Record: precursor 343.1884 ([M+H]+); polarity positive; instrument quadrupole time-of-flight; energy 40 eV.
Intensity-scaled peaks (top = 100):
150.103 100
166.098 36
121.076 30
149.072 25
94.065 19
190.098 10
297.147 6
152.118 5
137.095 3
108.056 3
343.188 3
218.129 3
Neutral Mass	342.1804
Precursor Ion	C17H23N6O2+
Fragments	297.147 C15H17N6O+; 190.098 C10H12N3O+; 166.098 C8H12N3O+; 152.118 C8H14N3+; 150.103 C8H12N3+; 149.072 C8H9N2O+; 121.076 C7H9N2+; 108.056 C5H6N3+
Formula	C17H22N6O2
Rdbe	10
Groups	amide, lactam, aniline nitrogen, pyridine, pyrazole
Smiles	n1ccc(C(=O)NC2CCCN(c3ccnn3C)C2=O)cc1N(C)C
